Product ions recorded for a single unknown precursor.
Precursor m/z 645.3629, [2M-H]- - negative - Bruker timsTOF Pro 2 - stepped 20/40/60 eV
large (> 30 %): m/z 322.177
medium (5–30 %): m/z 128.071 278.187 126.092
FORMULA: C16H25N3O4
NAME: 2-{1-[4-(3-tert-butyl-1,2,4-oxadiazol-5-yl)butanoyl]pyrrolidin-2-yl}acetic acid
SMILES: CC(C)(C)c1noc(CCCC(=O)N2CCCC2CC(=O)O)n1
